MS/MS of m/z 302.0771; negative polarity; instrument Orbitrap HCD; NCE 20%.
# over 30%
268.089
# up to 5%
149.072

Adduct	[M-H]-
Candidate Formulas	C15H14FN3OS (+0.7 ppm), C17H18ClNS (-1.6 ppm), C14H16ClF2NO2 (+2.0 ppm); 20 CHNOPSFCl formulas within 5 ppm
Formula	C15H14FN3OS
Fragments	149.072 C8H9N2O-
Smiles	CC(=O)Nc1ccc(NC(=S)Nc2ccc(F)cc2)cc1
